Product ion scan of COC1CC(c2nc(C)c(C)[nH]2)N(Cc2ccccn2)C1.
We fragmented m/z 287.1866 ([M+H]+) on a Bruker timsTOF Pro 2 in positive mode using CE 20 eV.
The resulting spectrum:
<peaks>
[191.1185, 100] = C11H15N2O+
[287.1873, 37] = C16H23N4O+
[159.0923, 36] = C10H11N2+
[97.0764, 19] = C5H9N2+
[147.0923, 7] = C9H11N2+
[255.1611, 3] = C15H19N4+
</peaks>
